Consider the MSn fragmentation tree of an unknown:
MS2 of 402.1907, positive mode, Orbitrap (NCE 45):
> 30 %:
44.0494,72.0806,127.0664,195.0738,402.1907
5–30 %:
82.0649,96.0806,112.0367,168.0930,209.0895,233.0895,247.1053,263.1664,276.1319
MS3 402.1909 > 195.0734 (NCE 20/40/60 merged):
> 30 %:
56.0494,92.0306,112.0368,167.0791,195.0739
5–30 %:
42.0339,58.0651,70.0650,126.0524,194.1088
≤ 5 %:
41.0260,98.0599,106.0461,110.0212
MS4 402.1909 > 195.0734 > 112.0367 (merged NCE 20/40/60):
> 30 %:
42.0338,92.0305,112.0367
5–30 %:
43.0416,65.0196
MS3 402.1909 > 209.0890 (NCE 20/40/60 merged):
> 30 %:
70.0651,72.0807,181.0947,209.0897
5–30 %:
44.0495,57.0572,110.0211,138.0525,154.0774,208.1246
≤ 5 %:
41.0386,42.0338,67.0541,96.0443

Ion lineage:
C18H24F4N5O+ -(C8H15F2N3O)-> C10H9F2N2+
C18H24F4N5O+ -(C7H13F2N3O)-> C11H11F2N2+
Which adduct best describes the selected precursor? [M+H]+. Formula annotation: C18H23F4N5O. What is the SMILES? CCc1ncnc(N2CC3CN(C4CCN(CC(F)(F)F)C4=O)CC3C2)c1F.
